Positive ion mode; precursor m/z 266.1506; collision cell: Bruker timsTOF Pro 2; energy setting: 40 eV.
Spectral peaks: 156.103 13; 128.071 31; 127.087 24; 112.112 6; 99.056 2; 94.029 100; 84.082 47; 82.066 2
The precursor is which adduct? [M+H]+. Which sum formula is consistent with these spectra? C13H19N3O3. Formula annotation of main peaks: 156.103 C8H14NO2+; 128.071 C6H10NO2+; 127.087 C6H11N2O+; 112.112 C7H14N+; 94.029 C5H4NO+; 84.082 C5H10N+. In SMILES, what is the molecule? CCOC(=O)N1CCC(NC(=O)c2ccc[nH]2)CC1. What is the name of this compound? ethyl 4-(1H-pyrrole-2-amido)piperidine-1-carboxylate.
